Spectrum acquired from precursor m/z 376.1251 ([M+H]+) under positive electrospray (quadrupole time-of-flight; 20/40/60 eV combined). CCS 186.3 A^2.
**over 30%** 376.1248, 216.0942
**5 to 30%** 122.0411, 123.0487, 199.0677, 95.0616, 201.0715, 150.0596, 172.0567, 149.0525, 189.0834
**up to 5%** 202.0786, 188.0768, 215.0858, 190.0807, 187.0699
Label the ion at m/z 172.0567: C11H7FN+. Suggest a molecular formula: C17H18FN5O2S. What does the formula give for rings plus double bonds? 11. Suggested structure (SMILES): CCn1cc(S(=O)(=O)Nc2c(-c3cccc(F)c3)n[nH]c2C2CC2)cn1.
